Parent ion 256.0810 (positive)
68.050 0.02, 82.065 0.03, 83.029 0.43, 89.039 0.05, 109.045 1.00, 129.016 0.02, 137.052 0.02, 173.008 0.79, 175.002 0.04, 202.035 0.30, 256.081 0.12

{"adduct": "[M+H-H2O]+", "formula": "C12H16FNO3S", "fragments": "202.035 C8H9FNO2S+; 173.008 C7H6FO2S+; 109.045 C7H6F+; 89.039 C7H5+", "diagnostic_ions": "109.045 = fluorobenzyl", "smiles": "Cc1cc(F)ccc1S(=O)(=O)N1CCC(O)CC1", "instrument": "Bruker timsTOF Pro 2", "collision_energy": "20/40/60 eV combined", "ccs": "148.4"}
